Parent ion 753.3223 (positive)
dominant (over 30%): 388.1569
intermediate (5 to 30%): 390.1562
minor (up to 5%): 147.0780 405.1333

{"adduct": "[2M+Na]+", "formula": "C19H27NO4S", "smiles": "CC1(C)CN(S(=O)(=O)CCc2ccc3c(c2)CCO3)C1C1CCCO1", "instrument": "Bruker timsTOF Pro 2", "collision_energy": "40 eV", "ccs": "251.7"}
